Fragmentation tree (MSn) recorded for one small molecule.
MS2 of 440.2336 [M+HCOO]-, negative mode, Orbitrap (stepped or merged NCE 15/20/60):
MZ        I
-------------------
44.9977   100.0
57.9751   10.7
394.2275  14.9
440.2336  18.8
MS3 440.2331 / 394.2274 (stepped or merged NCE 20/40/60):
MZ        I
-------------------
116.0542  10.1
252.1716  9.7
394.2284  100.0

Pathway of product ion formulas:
C20H34N5O4S-, minus CH2O2 gives C19H32N5O2S-
1. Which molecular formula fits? C19H33N5O2S
2. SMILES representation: CC(C)(C)c1nnc(CNC(=O)NCC2(N3CCOCC3)CCCCC2)s1
